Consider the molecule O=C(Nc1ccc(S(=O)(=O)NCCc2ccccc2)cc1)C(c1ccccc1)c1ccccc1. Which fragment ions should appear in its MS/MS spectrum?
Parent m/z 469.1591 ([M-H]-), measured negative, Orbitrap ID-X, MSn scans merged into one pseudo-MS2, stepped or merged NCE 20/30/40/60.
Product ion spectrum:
91.0553 [0.09] (C7H7-)
92.0506 [0.24] (C6H6N-)
118.0299 [0.09] (C7H4NO-)
165.0709 [0.26] (C13H9-)
167.0864 [1.00] (C13H11-)
181.9917 [0.34] (C7H4NO3S-)
197.0025 [0.19] (C7H5N2O3S-)
301.0651 [0.71] (C15H13N2O3S-)
